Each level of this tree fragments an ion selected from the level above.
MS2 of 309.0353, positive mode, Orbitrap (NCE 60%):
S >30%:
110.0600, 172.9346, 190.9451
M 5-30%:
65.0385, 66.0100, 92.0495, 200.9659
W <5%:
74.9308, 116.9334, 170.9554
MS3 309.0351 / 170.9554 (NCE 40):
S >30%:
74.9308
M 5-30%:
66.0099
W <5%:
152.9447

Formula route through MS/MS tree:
C12H14BrN4O+, minus C7H10N2O gives C5H4BrN2+
Ion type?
[M+H]+
What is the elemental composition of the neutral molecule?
C12H13BrN4O
Structure, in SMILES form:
CCn1ncc(Br)c1C(=O)NCc1ccccn1
